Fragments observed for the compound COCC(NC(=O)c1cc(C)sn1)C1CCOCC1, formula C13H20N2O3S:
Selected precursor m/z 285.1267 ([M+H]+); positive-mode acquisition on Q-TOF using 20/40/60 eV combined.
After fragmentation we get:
mid-size peaks (5–30 %): m/z 98.006 [C4H4NS+], 285.127 [C13H21N2O3S+], 125.017 [C5H5N2S+], 111.081 [C7H11O+], 143.028 [C5H7N2OS+], 155.028 [C6H7N2OS+]
big peaks (> 30 %): m/z 253.101 [C12H17N2O2S+], 126.001 [C5H4NOS+]
CCS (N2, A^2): 165.6
